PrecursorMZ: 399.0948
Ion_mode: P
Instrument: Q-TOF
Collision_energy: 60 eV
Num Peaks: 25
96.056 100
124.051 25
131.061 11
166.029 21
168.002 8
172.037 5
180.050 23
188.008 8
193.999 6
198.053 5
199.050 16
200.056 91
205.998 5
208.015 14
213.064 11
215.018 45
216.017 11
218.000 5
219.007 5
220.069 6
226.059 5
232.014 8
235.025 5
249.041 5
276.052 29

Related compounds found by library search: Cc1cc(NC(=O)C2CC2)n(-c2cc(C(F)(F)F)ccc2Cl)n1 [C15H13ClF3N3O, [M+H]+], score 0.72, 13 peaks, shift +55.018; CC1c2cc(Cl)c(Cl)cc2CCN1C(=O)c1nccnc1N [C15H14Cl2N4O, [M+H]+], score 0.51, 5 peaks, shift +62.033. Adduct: [M+H]+. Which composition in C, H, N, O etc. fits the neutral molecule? C16H14ClF3N6O. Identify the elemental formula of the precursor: C16H15ClF3N6O+. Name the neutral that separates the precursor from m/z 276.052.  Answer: C5H5N3O. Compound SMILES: Cc1cc(NC(=O)CCc2nnc[nH]2)n(-c2cc(C(F)(F)F)ccc2Cl)n1.
